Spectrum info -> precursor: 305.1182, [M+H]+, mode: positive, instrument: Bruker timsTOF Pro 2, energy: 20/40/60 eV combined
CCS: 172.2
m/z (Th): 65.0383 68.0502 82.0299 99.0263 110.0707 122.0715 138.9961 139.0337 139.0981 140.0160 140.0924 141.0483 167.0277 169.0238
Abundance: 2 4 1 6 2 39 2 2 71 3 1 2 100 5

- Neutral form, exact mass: 304.1106
- What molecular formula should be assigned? C13H16N6OS
- Report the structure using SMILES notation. O=C(NCc1nc(C2CC2)n[nH]1)Nc1nc2c(s1)CCC2
- What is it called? 1-{4H,5H,6H-cyclopenta[d][1,3]thiazol-2-yl}-3-[(3-cyclopropyl-1H-1,2,4-triazol-5-yl)methyl]urea
